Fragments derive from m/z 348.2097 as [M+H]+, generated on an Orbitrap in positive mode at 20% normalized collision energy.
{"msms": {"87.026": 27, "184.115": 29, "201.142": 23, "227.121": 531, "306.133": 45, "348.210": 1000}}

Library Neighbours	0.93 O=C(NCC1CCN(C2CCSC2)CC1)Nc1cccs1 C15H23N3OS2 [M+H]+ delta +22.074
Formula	C19H29N3OS
Precursor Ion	C19H30N3OS+
Smiles	Cc1ccc(NC(=O)NCC2CCN(C3CCSC3)CC2)cc1C
